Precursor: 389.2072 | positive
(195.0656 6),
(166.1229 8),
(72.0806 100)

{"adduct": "[M+H]+", "neutral_mass": "388.1998", "formula": "C21H28N2O5", "class": "Benzoic acids and derivatives", "groups": "amide; methoxy; tertiary amine; benzene ring", "smiles": "COc1cc(C(=O)NCc2ccc(OCCN(C)C)cc2)cc(OC)c1OC", "name": "trimethobenzamide", "instrument": "Orbitrap ID-X", "collision_energy": "NCE 30%"}
